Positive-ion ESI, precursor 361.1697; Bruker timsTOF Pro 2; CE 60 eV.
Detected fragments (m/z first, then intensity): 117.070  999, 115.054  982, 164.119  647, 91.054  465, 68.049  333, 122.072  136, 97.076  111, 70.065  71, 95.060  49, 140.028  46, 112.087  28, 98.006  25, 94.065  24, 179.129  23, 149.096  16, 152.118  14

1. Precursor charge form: [M+H]+
2. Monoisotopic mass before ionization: 360.1620
3. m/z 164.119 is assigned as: C9H14N3+
4. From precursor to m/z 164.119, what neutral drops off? C9H11NO2S
5. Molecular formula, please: C18H24N4O2S
6. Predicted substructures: sulfonamide; benzene ring
7. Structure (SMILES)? CC(C)c1nc2n(n1)CCCC2NS(=O)(=O)C1Cc2ccccc2C1
